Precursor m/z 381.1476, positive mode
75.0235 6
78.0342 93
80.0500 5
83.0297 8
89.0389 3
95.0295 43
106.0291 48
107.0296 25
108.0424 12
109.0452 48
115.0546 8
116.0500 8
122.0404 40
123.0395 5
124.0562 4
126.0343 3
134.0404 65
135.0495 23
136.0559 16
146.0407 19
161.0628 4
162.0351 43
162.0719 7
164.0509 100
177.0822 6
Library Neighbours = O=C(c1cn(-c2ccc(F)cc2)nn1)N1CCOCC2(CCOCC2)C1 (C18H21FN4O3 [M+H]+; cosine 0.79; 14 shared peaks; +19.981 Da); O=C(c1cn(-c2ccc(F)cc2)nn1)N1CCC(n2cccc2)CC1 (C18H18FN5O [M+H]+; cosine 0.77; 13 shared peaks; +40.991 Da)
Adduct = [M+H]+
Formula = C19H17FN6O2
Fragments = 109.0452 C7H6F+; 106.0291 C6H4NO+; 78.0342 C5H4N+
Smiles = O=C(c1cccnc1)N1CCN(C(=O)c2cn(-c3ccc(F)cc3)nn2)CC1
Instrument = Bruker timsTOF Pro 2
Collision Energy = 60 eV
Ccs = 193.7
